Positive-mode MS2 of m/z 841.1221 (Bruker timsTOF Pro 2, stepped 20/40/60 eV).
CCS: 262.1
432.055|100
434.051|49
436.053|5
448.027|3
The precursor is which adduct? [2M+Na]+. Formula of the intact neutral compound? C21H16ClN3O2S.
